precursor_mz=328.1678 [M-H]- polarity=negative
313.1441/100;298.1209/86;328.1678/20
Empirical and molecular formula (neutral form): C18H23N3O3. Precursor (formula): C18H22N3O3-. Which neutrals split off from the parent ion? CH3 (a methyl radical) to 313.1441. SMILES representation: COc1cc(Nc2cc(C3CCC3)nc(C)n2)cc(OC)c1OC. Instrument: Orbitrap ID-X. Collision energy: NCE 30.
